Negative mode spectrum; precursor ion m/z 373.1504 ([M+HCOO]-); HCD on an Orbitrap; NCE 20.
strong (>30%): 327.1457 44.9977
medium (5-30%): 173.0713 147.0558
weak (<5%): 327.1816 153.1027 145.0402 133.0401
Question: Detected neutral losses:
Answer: CH2O2 (formic acid from the adduct) to 327.1457
Question: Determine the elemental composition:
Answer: C17H20N4O3
Question: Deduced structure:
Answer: O=C1CC(C(=O)N2CCN(C(=O)C3CC3)CC2)c2cccnc2N1
